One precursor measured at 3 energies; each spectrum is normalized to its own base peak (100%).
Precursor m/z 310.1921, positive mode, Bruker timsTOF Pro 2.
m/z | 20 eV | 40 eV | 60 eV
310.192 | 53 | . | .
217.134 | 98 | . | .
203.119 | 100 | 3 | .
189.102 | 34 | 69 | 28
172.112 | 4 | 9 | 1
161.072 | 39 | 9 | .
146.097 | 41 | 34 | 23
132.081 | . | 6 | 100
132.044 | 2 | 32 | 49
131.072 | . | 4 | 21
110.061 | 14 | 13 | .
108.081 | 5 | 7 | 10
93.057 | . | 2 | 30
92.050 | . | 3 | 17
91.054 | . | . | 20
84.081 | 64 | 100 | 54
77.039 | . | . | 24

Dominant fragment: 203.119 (C12H15N2O+) at low energy, 132.081 (C9H10N+) at high energy.
Adduct: [M+H]+
Fragments: 217.134 C13H17N2O+; 203.119 C12H15N2O+; 189.102 C11H13N2O+; 161.072 C9H9N2O+; 146.097 C10H12N+; 132.081 C9H10N+; 132.044 C8H6NO+; 131.072 C9H9N+
Formula: C19H23N3O
Smiles: CN(c1ccccc1)C1CCN(C(=O)Nc2ccccc2)CC1
Name: 4-[methyl(phenyl)amino]-N-phenylpiperidine-1-carboxamide
